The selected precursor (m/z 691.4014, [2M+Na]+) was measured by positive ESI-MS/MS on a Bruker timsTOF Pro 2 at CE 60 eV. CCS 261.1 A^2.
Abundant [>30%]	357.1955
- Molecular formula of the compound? C19H27FN2O2
